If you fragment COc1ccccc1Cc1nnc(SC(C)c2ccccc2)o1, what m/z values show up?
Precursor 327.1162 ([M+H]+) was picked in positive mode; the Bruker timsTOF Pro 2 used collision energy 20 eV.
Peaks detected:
{105.0699: 30 [C8H9+] | 121.0648: 12 [C8H9O+] | 223.0546: 100}
